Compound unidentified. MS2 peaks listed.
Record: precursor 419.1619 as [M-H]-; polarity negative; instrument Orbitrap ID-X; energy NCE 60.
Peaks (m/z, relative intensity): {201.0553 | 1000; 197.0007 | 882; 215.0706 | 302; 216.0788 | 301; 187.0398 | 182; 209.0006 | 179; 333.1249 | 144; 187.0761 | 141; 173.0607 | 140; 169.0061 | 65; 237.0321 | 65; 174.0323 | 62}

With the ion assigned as [M-H]-, the free molecule has mass 419.1619 + 1.0073 = 420.1692.
There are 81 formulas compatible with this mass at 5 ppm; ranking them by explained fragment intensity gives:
C17H24N8O3S -0.1 ppm, 100%
C15H26FN6O5P +1.3 ppm, 100%
C20H31F2O3PS -1.9 ppm, 100%
C22H29O6P -2.4 ppm, 100%
C23H29ClO5 -2.8 ppm, 100%
Fragment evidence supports C23H29ClO5 and C22H29O6P equally; accepted formula C23H29ClO5 at -2.8 ppm with RDBE 9.
Peak-by-peak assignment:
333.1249 C19H22ClO3-, loss of C4H6O2
216.0788 C13H12O3-, loss of C10H16ClO2
215.0706 C13H11O3-, loss of C10H17ClO2
201.0553 C12H9O3-, loss of C11H19ClO2
197.0007 C9H6ClO3-, loss of C14H22O2
187.0761 C12H11O2-, loss of C11H17ClO3
187.0398 C11H7O3-, loss of C12H21ClO2
173.0607 C11H9O2-, loss of C12H19ClO3
169.0061 C8H6ClO2-, loss of C15H22O3
Q: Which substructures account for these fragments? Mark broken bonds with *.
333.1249 *CC(*)C(C)=CCCC(C)=CCc1c(O)c(Cl)c(C)c(C=O)c1O
216.0788 *CC(C)=CCc1c(O)c(*)c(C)c(C=O)c1O
215.0706 *CC(C)=CCc1c(O)c(*)c(C)c(C=O)c1O
201.0553 *C(C)=CCc1c(O)c(*)c(C)c(C=O)c1O
The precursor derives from Ascofuranone (C23H29ClO5), SMILES CC(=CCc1c(O)c(Cl)c(C)c(C=O)c1O)CCC=C(C)C1CC(=O)C(C)(C)O1.
Into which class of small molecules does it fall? Lipids and lipid-like molecules > Prenol lipids > Terpene glycosides
